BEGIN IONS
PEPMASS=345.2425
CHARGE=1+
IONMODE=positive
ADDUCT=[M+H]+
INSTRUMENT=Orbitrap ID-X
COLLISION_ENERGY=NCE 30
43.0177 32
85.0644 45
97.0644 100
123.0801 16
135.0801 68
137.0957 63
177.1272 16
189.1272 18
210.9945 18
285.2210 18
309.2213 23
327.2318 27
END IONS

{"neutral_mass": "344.2351", "precursor_ion": "C22H33O3+", "fragments": "137.0957 C9H13O+, 135.0801 C9H11O+, 97.0644 C6H9O+", "formula": "C22H32O3", "rdbe": "7", "class": "Steroids and steroid derivatives / Pregnane steroids", "groups": "ketone, alcohol, steroid-type tetracycle", "name": "medrysone", "smiles": "CC(=O)C1CCC2C3CC(C)C4=CC(=O)CCC4(C)C3C(O)CC12C"}
